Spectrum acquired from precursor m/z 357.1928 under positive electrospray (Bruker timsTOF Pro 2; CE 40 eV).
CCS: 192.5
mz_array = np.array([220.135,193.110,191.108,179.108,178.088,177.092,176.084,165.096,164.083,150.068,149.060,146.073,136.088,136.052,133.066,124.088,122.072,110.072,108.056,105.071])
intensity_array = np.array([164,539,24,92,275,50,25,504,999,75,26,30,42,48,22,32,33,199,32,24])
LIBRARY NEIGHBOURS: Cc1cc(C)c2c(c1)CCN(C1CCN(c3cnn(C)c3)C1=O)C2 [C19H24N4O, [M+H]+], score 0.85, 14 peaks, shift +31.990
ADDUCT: [M+H]+
FORMULA: C19H24N4O3
SMILES: COc1cc2c(cc1OC)CN(C1CCN(c3cnn(C)c3)C1=O)CC2
NAME: 3-(6,7-dimethoxy-1,2,3,4-tetrahydroisoquinolin-2-yl)-1-(1-methyl-1H-pyrazol-4-yl)pyrrolidin-2-one
